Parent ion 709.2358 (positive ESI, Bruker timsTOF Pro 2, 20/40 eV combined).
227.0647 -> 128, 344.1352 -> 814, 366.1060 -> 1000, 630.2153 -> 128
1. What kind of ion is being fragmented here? [2M+Na]+
2. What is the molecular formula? C19H18FNO4
